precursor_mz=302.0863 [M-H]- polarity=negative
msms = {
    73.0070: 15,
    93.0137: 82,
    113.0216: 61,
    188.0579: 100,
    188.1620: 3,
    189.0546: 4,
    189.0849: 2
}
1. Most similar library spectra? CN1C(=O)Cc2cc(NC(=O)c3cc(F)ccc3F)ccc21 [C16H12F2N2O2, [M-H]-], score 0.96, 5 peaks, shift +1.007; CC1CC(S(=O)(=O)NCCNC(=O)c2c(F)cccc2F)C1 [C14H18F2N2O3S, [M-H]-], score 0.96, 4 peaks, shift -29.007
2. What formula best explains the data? C14H11F2N5O
3. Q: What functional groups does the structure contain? amide; nitrile; benzene ring; aryl fluoride
4. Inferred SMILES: N#Cc1nccnc1NCCNC(=O)c1c(F)cccc1F
5. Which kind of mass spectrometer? Bruker timsTOF Pro 2
6. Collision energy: stepped 20/40/60 eV
7. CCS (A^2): 175.7
